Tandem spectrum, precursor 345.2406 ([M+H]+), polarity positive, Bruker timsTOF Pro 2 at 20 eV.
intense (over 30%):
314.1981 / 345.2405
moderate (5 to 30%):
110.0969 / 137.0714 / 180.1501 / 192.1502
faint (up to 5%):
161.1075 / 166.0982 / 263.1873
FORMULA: C18H28N6O
SMILES: CC(C)n1ccc(C(=O)NCC2CCCN(C)C2c2ccnn2C)n1
